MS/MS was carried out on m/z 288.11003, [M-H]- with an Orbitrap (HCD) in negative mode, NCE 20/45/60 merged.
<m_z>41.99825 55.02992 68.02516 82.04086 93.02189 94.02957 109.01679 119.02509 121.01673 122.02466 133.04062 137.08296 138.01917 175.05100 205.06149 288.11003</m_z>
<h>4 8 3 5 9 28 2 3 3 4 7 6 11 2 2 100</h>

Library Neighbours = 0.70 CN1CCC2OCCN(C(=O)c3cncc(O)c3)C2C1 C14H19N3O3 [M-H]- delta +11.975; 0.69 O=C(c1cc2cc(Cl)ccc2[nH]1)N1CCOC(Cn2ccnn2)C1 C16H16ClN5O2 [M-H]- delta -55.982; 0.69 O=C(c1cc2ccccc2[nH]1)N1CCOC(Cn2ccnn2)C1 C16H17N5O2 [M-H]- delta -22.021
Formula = C13H15N5O3
Fragments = 137.08296 C6H9N4-, 133.04062 C7H5N2O-, 94.02957 C5H4NO-, 93.02189 C5H3NO-, 82.04086 C3H4N3-
Diagnostic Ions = 41.99825 = cyanate
Groups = amide, pyridine, morpholine
Smiles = Cn1ncnc1C1COCCN1C(=O)c1ccc(=O)[nH]c1
